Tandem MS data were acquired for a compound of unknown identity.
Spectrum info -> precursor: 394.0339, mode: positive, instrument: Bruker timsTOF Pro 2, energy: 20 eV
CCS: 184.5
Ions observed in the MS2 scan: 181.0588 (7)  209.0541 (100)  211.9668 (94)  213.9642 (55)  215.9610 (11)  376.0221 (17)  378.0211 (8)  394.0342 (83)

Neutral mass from [M+H]+: 394.0339 - 1.0073 = 393.0266 Da.
200 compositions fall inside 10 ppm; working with C15H12Cl2F3N3O2 (+1.9 ppm; RDBE 9).
Proposed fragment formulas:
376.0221 C15H11Cl2F3N3O+, loss of water (H2O)
211.9668 C9H4Cl2NO+, loss of C6H9F3N2O
Identified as 3,5-dichloro-N-[2-oxo-1-(2,2,2-trifluoroethyl)pyrrolidin-3-yl]-1H-indole-2-carboxamide (C15H12Cl2F3N3O2); SMILES: FC(F)(F)CN1CCC(NC(=O)c2[nH]c3ccc(Cl)cc3c2Cl)C1=O
